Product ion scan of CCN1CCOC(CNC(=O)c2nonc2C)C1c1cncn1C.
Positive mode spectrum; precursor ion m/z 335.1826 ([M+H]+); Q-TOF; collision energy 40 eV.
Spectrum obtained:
strong (>30%): 83.060 [C4H7N2+] 126.092 [C7H12NO+]
medium (5-30%): 180.077 [C8H10N3O2+] 207.088 [C9H11N4O2+] 223.083 [C9H11N4O3+]
weak (<5%): 96.068 [C5H8N2+] 98.060 [C5H8NO+] 123.056 [C6H7N2O+]
